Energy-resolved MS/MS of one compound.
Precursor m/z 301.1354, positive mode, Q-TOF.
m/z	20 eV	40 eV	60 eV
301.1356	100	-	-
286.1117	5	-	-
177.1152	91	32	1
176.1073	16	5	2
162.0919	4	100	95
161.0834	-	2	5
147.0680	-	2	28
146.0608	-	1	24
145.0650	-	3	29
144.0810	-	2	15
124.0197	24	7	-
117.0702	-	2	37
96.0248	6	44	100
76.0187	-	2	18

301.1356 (C17H18FN2O2+) rules the low-energy spectrum, and 96.0248 (C5H3FN+) rules the high-energy one.
By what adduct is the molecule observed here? [M+H]+
Neutral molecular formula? C17H17FN2O2
Annotated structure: COc1ccc(C)c2c1N(C(=O)c1ccc(F)cn1)CCC2
